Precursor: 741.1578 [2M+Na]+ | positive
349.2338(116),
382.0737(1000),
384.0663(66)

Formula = C18H15ClFN3O2
Precursor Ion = C36H30Cl2F2N6NaO4+
Instrument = Bruker timsTOF Pro 2
Collision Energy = 60 eV
Ccs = 272.0
